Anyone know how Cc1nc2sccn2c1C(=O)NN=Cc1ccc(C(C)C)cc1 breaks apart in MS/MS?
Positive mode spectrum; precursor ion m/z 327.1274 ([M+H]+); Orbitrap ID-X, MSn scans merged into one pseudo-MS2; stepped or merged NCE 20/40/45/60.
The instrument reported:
ions <- data.frame(productMz = c(44.979, 55.029, 56.979, 57.987, 58.995, 95.060, 112.021, 125.017, 137.017, 138.024, 139.032, 164.028, 180.023, 181.030, 182.038, 327.127),
  h = c(30, 39, 45, 33, 87, 175, 32, 36, 102, 88, 1000, 33, 111, 63, 149, 532),
  ion = c(NA, "C2H3N2+", NA, NA, NA, NA, NA, "C5H5N2S+", "C6H5N2S+", "C6H6N2S+", "C6H7N2S+", "C7H6N3S+", "C7H6N3OS+", "C7H7N3OS+", "C7H8N3OS+", "C17H19N4OS+"))
